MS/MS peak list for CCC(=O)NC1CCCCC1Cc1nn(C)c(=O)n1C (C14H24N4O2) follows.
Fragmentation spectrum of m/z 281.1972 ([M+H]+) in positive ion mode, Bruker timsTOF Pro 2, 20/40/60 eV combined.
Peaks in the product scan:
208.145 | 999 = C11H18N3O+
126.067 | 492 = C5H8N3O+
281.197 | 442 = C14H25N4O2+
225.172 | 140 = C11H21N4O+
81.070 | 44 = C6H9+
128.082 | 27 = C5H10N3O+
CCS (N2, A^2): 167.9
